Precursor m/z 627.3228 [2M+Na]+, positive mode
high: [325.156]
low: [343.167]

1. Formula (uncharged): C14H26N2O3S
2. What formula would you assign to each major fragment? 325.156 C14H26N2NaO3S+
3. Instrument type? Bruker timsTOF Pro 2
4. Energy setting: 40 eV
5. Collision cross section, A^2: 252.5
